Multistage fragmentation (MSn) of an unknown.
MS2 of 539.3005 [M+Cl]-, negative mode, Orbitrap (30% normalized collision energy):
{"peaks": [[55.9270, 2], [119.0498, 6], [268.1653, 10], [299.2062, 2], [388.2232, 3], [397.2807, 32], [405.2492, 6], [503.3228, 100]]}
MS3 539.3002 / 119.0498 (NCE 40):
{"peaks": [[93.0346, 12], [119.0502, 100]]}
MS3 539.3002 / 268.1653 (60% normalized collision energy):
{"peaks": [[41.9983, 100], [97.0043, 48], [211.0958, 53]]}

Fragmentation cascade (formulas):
C27H44ClN4O5-, minus C19H37ClN4O4 gives C8H7O-
C27H44ClN4O5-, minus C14H22ClNO2 gives C13H22N3O3-
formula	C27H44N4O5
smiles	C(C)CCCC(=O)NC(Cc1ccc(O)cc1)C(=O)NC(C(=O)NCCCCCC(N)=O)C(C)CC
name	dihexa
